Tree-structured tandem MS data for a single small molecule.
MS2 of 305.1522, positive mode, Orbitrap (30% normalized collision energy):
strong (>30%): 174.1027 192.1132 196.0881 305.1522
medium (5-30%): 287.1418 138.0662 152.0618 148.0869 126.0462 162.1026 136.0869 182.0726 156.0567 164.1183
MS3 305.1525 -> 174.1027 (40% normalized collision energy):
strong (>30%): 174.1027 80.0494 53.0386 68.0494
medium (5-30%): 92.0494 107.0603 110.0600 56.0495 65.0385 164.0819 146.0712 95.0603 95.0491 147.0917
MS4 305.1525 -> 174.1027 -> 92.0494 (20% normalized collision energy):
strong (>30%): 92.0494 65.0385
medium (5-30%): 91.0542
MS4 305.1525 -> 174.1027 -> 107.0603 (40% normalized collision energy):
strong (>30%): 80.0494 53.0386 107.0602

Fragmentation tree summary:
C14H18FN6O+ -(C4H6FN3O)-> C10H12N3+ -(C4H5N)-> C6H7N2+
1. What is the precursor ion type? [M+H]+
2. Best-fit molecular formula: C14H17FN6O
3. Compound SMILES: Fc1cnc(NCC2CCC(c3nc(C4CC4)n[nH]3)O2)nc1
